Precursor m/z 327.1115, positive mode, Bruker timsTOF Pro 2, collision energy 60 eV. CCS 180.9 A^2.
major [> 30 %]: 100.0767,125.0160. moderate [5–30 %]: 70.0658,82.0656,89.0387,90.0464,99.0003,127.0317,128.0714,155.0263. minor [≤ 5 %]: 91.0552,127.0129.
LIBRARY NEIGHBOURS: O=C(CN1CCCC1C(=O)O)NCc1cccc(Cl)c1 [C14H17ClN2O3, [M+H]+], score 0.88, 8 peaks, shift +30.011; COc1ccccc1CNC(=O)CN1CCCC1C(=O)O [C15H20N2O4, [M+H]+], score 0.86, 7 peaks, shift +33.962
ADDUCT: [M+H]+
CANDIDATE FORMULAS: C15H19ClN2O4 (+2.7 ppm), C15H19ClF4O (-5.6 ppm), C8H16ClFN8O3 (+7.5 ppm), C14H16F2N4OS (+9.0 ppm); 65 CHNOPSFCl formulas within 10 ppm
FORMULA: C15H19ClN2O4
FRAGMENTS: 125.0160 C7H6Cl+; 100.0767 C5H10NO+; 89.0387 C7H5+; 82.0656 C5H8N+; 70.0658 C4H8N+
SMILES: COc1ccc(Cl)cc1CNC(=O)CN1CCCC1C(=O)O
NAME: 1-({[(5-chloro-2-methoxyphenyl)methyl]carbamoyl}methyl)pyrrolidine-2-carboxylic acid
